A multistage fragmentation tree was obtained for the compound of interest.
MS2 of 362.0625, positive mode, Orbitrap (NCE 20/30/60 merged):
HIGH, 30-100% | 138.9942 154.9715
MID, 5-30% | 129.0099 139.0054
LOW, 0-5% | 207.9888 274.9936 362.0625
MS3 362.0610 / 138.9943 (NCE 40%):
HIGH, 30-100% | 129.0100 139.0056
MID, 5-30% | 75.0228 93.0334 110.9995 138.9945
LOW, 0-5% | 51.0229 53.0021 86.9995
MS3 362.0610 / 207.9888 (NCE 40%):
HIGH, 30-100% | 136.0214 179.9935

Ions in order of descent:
C18H17ClNO3S+, minus C11H13NO2S gives C7H4ClO+
{"adduct": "[M+H]+", "formula": "C18H16ClNO3S", "smiles": "O=C(Oc1ccccc1C(=S)N1CCOCC1)c1ccc(Cl)cc1"}
